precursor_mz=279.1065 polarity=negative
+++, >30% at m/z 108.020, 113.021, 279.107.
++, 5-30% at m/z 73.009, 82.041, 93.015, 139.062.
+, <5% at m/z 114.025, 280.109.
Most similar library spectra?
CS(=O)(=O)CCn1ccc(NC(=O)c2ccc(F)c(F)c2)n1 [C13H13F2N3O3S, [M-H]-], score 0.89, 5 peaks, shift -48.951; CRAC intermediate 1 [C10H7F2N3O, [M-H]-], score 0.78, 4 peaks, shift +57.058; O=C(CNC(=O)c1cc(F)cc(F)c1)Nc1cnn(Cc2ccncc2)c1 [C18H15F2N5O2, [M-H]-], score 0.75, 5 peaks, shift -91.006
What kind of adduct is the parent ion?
[M-H]-
Enter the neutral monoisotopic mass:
280.1136
What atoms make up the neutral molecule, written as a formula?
C13H14F2N4O
Label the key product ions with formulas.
139.062 C5H7N4O-; 113.021 C6H3F2-; 108.020 C4H2N3O-; 93.015 C6H2F-; 82.041 C3H4N3-
Elucidated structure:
CC(c1ccc(F)c(F)c1)N(C)C(=O)Nc1cn[nH]c1
Which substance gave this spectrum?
1-[1-(3,4-difluorophenyl)ethyl]-1-methyl-3-(1H-pyrazol-4-yl)urea
Which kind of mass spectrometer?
Bruker timsTOF Pro 2
Energy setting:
20/40/60 eV combined
Collision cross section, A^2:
165.0
